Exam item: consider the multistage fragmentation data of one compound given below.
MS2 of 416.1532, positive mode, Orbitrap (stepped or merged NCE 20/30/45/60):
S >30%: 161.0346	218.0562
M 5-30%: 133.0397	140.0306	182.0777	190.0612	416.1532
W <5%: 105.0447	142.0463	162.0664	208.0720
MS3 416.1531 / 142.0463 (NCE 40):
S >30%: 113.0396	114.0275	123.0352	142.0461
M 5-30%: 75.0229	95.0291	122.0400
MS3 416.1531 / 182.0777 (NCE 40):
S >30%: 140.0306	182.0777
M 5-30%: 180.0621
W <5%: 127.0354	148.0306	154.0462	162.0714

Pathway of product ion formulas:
C20H20F2N5O3+, minus C13H14N4O3 gives C7H6F2N+
C20H20F2N5O3+, minus C10H10N4O3 gives C10H10F2N+
Q: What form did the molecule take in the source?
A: [M+H]+
Q: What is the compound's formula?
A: C20H19F2N5O3
Q: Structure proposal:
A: Fc1cc(F)ccc1N1CCC(NC(=O)c2cnc3c(c2)c(=O)n(C)c(=O)n3C)C1
